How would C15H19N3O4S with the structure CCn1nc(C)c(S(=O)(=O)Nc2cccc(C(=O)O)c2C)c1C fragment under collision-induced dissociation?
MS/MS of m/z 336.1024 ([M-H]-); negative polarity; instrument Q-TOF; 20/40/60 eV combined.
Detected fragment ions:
strong (>30%): 336.103 [C15H18N3O4S-] 292.113 [C14H18N3O2S-] 187.055 [C7H11N2O2S-] 123.093 [C7H11N2-]
medium (5-30%): 264.081 [C12H14N3O2S-] 202.066 95.062 [C5H7N2-]
weak (<5%): 186.047 174.034 [C5H8N3O2S-] 158.016 121.054 [C7H7NO-] 105.058 [C7H7N-] 94.054 [C5H6N2-] 77.966 [NO2S-]
Ion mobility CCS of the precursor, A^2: 171.6
